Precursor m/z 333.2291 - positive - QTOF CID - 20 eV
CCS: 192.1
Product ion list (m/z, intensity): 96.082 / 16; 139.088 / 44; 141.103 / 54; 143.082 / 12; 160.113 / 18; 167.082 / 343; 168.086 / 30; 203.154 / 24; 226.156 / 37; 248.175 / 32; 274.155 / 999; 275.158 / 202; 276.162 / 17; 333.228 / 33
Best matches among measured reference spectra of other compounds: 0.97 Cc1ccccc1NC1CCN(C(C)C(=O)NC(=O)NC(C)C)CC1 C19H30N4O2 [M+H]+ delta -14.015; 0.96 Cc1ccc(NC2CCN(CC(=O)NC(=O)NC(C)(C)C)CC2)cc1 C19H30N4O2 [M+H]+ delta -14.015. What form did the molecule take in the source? [M+H]+. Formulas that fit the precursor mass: C18H28N4O2 (+1.8 ppm), C18H36OS2 (+3.2 ppm), C17H33ClN2O2 (-3.7 ppm), C15H29F5N2 (-9.8 ppm), C14H24N10 (+9.9 ppm); 16 CHNOPSFCl formulas within 10 ppm. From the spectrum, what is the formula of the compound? C18H28N4O2. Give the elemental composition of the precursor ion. C18H29N4O2+. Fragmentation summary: 274.155 C15H20N3O2+; 248.175 C14H22N3O+; 226.156 C11H20N3O2+; 167.082 C8H11N2O2+; 141.103 C7H13N2O+; 139.088 C7H11N2O+. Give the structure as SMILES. CCCNC(=O)NC(=O)CN1CCC(Nc2ccc(C)cc2)CC1. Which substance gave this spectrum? 1-(2-{4-[(4-methylphenyl)amino]piperidin-1-yl}acetyl)-3-propylurea.
